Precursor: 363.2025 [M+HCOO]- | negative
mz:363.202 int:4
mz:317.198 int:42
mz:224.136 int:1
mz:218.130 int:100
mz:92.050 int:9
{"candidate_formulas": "C12H27ClN8 (-1.3 ppm), C15H25F3N4 (+3.7 ppm), C17H26N4O2 (-4.0 ppm); 15 CHNOPSFCl formulas within 10 ppm", "formula": "C17H26N4O2", "precursor_ion": "C18H27N4O4-", "fragments": "317.198 C17H25N4O2-; 218.130 C12H16N3O-; 92.050 C6H6N-", "smiles": "c1ccc(CC(=O)NC2CCN(C(=O)NC(C)(C)C)CC2)cn1", "instrument": "Bruker timsTOF Pro 2", "collision_energy": "20 eV", "ccs": "189.9"}
